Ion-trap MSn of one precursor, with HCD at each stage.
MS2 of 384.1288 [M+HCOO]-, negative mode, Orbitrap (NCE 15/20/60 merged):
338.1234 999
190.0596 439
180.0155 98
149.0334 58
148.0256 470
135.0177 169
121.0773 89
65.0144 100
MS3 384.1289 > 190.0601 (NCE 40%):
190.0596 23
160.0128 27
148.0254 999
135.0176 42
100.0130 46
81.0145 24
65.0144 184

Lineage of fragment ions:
C16H17F3N5O3- -(C9H10N2O3)-> C7H7F3N3-
1. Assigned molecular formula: C15H16F3N5O
2. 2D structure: Cc1cc(NC(=O)N2CCn3nc(C(F)(F)F)cc3C2)cc(C)n1
